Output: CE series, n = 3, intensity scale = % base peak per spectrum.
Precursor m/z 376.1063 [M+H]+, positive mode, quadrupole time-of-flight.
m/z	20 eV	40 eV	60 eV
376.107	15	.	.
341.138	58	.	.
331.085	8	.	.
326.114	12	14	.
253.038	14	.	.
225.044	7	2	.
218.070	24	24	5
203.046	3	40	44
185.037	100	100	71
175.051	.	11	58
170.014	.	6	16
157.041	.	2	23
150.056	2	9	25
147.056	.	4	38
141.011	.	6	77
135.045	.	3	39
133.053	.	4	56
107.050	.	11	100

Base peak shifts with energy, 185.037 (C9H10ClO2+) first, then 107.050 (C7H7O+) at the top of the ramp.
FRAGMENTS	341.138 C18H19N3O4+; 326.114 C17H16N3O4+; 253.038 C11H10ClN2O3+; 203.046 C10H7N2O3+; 185.037 C9H10ClO2+; 157.041 C8H10ClO+; 141.011 C7H6ClO+; 135.045 C8H7O2+
FORMULA	C18H18ClN3O4
SMILES	COc1ccc(Cc2noc(-c3noc4c3CCCC4)n2)c(Cl)c1OC
